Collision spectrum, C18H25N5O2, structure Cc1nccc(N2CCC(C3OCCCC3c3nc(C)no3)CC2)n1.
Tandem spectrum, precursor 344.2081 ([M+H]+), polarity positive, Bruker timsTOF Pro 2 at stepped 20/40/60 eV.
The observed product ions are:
93.0455 ... 0.03 <C5H5N2+>
94.0532 ... 0.03 <C5H6N2+>
122.0720 ... 0.13 <C6H8N3+>
136.0877 ... 0.03 <C7H10N3+>
148.0880 ... 0.03 <C8H10N3+>
174.1032 ... 0.03 <C10H12N3+>
176.1189 ... 0.05 <C10H14N3+>
188.1192 ... 0.04 <C11H14N3+>
206.1298 ... 0.04 <C11H16N3O+>
230.1659 ... 0.04 <C14H20N3+>
232.1453 ... 0.07 <C13H18N3O+>
260.1767 ... 0.03 <C15H22N3O+>
287.1874 ... 0.05
288.1728 ... 0.09
303.1825 ... 0.07
344.2092 ... 1.00 <C18H26N5O2+>
